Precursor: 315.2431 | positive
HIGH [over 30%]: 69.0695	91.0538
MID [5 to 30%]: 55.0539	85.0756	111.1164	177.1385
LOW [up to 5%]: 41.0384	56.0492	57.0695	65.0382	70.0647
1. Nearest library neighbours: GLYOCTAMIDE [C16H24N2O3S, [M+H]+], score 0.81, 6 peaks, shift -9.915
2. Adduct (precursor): [M+H]+
3. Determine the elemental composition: C20H30N2O
4. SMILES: CCC1CCC(C(=O)N2CCN(Cc3ccccc3)CC2)CC1
5. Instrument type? Orbitrap ID-X
6. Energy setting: NCE 60%
